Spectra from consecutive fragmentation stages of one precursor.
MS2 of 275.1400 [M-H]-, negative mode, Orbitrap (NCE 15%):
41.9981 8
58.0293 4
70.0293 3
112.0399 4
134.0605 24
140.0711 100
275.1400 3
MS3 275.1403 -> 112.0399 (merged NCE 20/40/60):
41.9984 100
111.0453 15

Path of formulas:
C15H19N2O3- -(C10H13NO)-> C5H6NO2-
Determine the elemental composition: C15H20N2O3
Structural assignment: O=C(NCCC1(O)CCC1)Nc1cccc2c1CCO2
